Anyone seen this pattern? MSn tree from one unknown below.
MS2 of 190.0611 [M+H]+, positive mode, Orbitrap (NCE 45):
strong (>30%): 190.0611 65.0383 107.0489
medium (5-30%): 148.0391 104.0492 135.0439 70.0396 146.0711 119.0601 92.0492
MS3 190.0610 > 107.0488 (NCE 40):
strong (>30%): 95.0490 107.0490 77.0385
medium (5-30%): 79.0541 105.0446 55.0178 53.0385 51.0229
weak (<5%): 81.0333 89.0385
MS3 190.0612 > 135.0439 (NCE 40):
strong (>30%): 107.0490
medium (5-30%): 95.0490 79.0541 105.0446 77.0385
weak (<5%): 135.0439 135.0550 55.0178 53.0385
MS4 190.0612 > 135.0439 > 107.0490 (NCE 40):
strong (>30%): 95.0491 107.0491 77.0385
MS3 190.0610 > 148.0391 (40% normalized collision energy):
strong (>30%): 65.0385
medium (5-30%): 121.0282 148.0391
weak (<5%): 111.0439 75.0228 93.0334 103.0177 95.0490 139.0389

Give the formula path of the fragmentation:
C9H8N3O2+ -(C2HN3O)-> C7H7O+
C9H8N3O2+ -(CHN3)-> C8H7O2+ -(CO)-> C7H7O+
C9H8N3O2+ -(CH2N2)-> C8H6NO2+
FORMULA: C9H7N3O2
SMILES: O=C(O)c1ccc(-n2cnnc2)cc1
